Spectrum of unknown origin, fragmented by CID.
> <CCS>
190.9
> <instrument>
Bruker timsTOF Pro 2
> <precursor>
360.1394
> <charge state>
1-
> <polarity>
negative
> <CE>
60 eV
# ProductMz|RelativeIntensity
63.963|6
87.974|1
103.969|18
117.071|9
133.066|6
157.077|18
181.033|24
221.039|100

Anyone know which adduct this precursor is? [M-H]-
Which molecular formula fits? C18H23N3O3S
SMILES: O=S(=O)(Nc1nnc(CC2CCCCC2)o1)c1ccc2c(c1)CCC2
